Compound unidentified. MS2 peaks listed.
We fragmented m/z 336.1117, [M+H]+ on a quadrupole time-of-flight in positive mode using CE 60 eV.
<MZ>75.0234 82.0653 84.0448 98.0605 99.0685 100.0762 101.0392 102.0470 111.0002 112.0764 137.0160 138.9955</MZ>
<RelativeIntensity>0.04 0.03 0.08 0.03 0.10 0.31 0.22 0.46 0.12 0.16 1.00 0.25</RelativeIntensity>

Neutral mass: 335.1037
What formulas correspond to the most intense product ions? 112.0764 C6H10NO+, 111.0002 C6H4Cl+, 100.0762 C5H10NO+, 99.0685 C5H9NO+, 84.0448 C4H6NO+
Interpret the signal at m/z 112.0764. C6H10NO+
Class-specific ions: 100.0762 = methylene-morpholinium
What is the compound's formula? C16H18ClN3O3
Structure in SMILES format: CC1OCCN(Cc2ncc(-c3cccc(Cl)c3)o2)C1C(N)=O
